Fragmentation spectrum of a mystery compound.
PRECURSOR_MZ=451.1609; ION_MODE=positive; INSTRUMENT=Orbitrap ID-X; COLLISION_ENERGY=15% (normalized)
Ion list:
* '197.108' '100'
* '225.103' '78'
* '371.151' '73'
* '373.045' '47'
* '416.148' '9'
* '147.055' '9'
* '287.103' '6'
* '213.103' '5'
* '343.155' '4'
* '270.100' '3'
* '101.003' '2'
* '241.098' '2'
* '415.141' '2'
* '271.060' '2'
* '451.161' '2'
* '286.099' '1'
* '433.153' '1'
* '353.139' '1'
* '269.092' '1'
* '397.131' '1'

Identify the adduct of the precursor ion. [M+H]+. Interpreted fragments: 416.148 C23H20N4O4+; 371.151 C22H19N4O2+; 225.103 C14H13N2O+; 197.108 C13H13N2+; 147.055 C8H7N2O+. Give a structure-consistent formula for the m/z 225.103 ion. C14H13N2O+. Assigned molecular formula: C23H22N4O6. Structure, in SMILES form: CC1(C)C(=O)N2c3ccccc3C(O)(CC(C(=O)O)n3cnc4ccccc4c3=O)C2N1O.
